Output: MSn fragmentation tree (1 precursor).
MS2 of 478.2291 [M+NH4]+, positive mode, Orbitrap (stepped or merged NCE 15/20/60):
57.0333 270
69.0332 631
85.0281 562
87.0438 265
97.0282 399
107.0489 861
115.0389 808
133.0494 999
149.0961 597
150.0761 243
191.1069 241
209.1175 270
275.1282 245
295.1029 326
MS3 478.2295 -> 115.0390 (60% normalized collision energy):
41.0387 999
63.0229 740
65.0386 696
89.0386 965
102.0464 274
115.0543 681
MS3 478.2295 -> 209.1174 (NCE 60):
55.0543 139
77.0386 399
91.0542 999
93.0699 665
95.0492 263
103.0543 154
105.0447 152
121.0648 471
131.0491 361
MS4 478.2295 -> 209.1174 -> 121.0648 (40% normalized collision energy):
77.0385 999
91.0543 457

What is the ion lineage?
C21H36NO11+ -(C16H29NO8)-> C5H7O3+
C21H36NO11+ -(C9H19NO8)-> C12H17O3+ -(C4H8O2)-> C8H9O+
Formula: C21H32O11
Class: Fatty acyl glycosides
Smiles: C1(O)C(OCC2OC(OC(C)CCc3ccc(O)cc3)C(O)C(O)C2O)OCC1(O)CO
Main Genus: Betula
